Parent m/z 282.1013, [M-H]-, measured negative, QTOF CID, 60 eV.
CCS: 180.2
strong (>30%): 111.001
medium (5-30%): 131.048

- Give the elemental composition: C13H18ClN3O2
- Give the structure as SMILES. CC(C)NC(=O)NCCNC(=O)c1ccc(Cl)cc1
- Molecule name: 4-chloro-N-(2-{[(propan-2-yl)carbamoyl]amino}ethyl)benzamide
